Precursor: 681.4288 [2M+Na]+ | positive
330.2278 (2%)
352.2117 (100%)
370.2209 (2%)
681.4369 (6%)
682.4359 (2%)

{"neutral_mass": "329.2216", "formula": "C18H27N5O", "precursor_ion": "C36H54N10NaO2+", "fragments": "352.2117 C18H27N5NaO+", "instrument": "Bruker timsTOF Pro 2", "collision_energy": "20 eV", "ccs": "256.7"}
